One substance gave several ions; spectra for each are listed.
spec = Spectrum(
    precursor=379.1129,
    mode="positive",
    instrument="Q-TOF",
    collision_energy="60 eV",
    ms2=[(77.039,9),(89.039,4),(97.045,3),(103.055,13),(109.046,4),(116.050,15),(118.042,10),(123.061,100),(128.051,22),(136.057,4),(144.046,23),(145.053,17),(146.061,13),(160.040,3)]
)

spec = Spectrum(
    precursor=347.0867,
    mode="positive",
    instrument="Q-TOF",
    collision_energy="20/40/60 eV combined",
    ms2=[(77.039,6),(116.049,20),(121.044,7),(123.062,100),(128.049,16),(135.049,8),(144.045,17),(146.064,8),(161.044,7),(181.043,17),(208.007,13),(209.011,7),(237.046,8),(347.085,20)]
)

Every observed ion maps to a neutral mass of 378.1056 from 379.1129 as [M+H]+, 378.1056 from 347.0867 as [M+H-CH3OH]+.
{"formula": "C18H19FN2O4S", "fragments": "from the [M+H]+ precursor, 136.057 C8H7FN+, 123.061 C8H8F+, 109.046 C7H6F+, 97.045 C6H6F+", "smiles": "COCc1cc(CNS(=O)(=O)c2ccc3c(c2)C(=O)NCC3)ccc1F"}
